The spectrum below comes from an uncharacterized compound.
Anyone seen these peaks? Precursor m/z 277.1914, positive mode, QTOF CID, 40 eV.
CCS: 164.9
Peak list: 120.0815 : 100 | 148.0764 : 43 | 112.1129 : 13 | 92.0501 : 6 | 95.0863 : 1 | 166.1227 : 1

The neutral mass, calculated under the [M+H]+ assumption, is 277.1914 - 1.0073 = 276.1841 Da.
7 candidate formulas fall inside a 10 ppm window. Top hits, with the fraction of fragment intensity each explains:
C9H24N8S -1.2 ppm, 10%
C16H24N2O2 +1.3 ppm, 100%
C11H25ClN6 +4.3 ppm, 35%
On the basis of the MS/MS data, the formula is C16H24N2O2 (+1.3 ppm; 6 rings and double bonds).
Fragment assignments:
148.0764 C9H10NO+, loss of C7H15NO
120.0815 C8H10N+, loss of C8H15NO2
112.1129 C7H14N+, loss of C9H11NO2
92.0501 C6H6N+, loss of C10H19NO2
Which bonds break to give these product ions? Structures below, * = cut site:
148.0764 *C(=O)CCCc1ccccn1
120.0815 *CCCc1ccccn1
112.1129 *N1CCCC1C(*)(C)C
92.0501 *Cc1ccccn1
In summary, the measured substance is CC(C)(O)C1CCCN1C(=O)CCCc1ccccn1, of composition C16H24N2O2.
